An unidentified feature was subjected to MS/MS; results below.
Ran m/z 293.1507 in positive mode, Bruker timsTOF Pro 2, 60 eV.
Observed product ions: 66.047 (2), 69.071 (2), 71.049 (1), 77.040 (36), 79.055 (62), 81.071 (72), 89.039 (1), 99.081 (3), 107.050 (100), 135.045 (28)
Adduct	[M+H]+
Formula	C15H20N2O4
Smiles	O=C(NCc1ccc(C(=O)O)cc1)NC1CCCOCC1
